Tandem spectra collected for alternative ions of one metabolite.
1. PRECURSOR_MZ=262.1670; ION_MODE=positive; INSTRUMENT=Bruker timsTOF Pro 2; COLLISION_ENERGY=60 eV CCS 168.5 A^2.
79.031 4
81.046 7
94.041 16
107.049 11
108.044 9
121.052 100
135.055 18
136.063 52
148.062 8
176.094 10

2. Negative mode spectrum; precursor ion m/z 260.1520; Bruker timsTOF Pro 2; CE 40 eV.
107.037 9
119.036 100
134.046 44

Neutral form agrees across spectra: 261.1597 from 262.1670 as [M+H]+, 261.1593 from 260.1520 as [M-H]-.
FORMULA: C13H19N5O
FRAGMENTS: from the [M+H]+ precursor, 176.094 C8H10N5+; 148.062 C6H6N5+; 136.063 C5H6N5+; 121.052 C5H5N4+; 107.049 C7H7O+
SMILES: CC1(C)CC(CNc2ccc3nncn3n2)CCO1
